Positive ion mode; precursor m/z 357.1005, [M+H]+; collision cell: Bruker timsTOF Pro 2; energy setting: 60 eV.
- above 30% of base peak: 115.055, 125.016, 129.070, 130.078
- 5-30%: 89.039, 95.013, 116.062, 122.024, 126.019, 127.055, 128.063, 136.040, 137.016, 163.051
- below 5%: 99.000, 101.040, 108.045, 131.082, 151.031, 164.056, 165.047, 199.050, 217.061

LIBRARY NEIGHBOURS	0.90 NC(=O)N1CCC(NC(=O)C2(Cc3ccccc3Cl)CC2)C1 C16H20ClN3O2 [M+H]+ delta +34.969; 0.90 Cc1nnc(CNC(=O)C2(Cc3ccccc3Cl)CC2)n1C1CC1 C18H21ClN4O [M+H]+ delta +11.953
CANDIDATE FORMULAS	C19H17ClN2O3 (+1.3 ppm), C12H21F5O2S2 (+8.2 ppm), C10H20ClF3N2O6 (-8.4 ppm); 114 CHNOPSFCl formulas within 10 ppm
FORMULA	C19H17ClN2O3
FRAGMENTS	163.051 C8H7N2O2+; 136.040 C7H6NO2+; 130.078 C10H10+; 129.070 C10H9+; 128.063 C10H8+; 127.055 C10H7+; 125.016 C7H6Cl+; 115.055 C9H7+
DIAGNOSTIC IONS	125.016 = chlorobenzyl
SMILES	Cn1c(=O)oc2ccc(NC(=O)C3(Cc4ccccc4Cl)CC3)cc21
